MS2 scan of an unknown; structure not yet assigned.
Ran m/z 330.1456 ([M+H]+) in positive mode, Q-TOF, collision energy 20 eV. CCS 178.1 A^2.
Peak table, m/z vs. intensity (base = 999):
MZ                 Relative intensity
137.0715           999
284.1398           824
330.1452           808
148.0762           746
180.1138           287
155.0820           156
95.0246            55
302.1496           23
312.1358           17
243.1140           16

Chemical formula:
C17H19N3O4
What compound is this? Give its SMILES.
OC(=O)C1c2ccccc2OCCN1C(=O)c1cn(C(C)C)cn1
Identify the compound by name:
4-[1-(propan-2-yl)-1H-imidazole-4-carbonyl]-2,3,4,5-tetrahydro-1,4-benzoxazepine-5-carboxylic acid
